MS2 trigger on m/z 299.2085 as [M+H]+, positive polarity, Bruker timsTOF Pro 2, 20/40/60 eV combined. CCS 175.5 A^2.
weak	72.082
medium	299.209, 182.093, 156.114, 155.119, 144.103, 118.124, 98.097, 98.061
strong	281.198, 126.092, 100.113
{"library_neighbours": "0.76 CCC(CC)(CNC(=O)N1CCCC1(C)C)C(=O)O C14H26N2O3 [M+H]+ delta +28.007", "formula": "C14H26N4O3", "fragments": "281.198 C14H25N4O2+, 126.092 C7H12NO+, 100.113 C6H14N+", "smiles": "CCN(CC(C)(C)O)C(=O)NCc1noc(C(C)(C)C)n1", "name": "1-[(5-tert-butyl-1,2,4-oxadiazol-3-yl)methyl]-3-ethyl-3-(2-hydroxy-2-methylpropyl)urea"}
